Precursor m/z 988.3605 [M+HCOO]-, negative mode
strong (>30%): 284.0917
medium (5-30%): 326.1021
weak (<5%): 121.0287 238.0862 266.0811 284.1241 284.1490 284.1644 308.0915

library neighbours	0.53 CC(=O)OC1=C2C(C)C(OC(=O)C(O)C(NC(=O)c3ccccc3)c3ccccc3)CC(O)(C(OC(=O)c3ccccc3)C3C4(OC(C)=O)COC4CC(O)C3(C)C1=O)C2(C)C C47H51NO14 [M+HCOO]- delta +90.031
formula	C50H57NO17
rdbe	23
class	Prenol lipids
name	10-Deacetyl-7-xylosyl Paclitaxel
smiles	C12(O)CC(OC(=O)C(O)C(NC(=O)c3ccccc3)c3ccccc3)C(C)=C(C(O)C(=O)C3(C)C(OC4OCC(O)C(O)C4O)CC4OCC4(OC(C)=O)C3C1OC(=O)c1ccccc1)C2(C)C
instrument	Orbitrap ID-X
collision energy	NCE 15
